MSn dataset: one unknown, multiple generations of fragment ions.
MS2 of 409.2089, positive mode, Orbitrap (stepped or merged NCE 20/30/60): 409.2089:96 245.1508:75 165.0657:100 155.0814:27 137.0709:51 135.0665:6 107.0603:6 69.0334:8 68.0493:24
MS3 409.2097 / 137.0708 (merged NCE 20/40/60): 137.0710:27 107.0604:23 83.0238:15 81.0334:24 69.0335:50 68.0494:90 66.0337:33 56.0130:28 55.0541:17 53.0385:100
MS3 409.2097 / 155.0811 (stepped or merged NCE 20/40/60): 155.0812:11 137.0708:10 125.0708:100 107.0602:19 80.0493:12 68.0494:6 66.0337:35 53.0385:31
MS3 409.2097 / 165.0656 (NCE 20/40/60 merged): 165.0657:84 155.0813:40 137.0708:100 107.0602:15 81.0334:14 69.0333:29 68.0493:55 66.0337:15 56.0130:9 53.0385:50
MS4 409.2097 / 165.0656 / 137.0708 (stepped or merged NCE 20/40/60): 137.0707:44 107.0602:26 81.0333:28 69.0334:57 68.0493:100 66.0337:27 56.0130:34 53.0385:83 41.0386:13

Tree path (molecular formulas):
C20H25N8O2+, minus C13H16N6O gives C7H9N2O+
C20H25N8O2+, minus C12H16N6 gives C8H9N2O2+, minus CO gives C7H9N2O+
Q: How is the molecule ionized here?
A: [M+H]+
Q: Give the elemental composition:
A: C20H24N8O2
Q: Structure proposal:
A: n1cnc2c(ncn2C)c1N1CC2CN(C(=O)Cn3cnc(C)c(C)c3=O)CC2C1
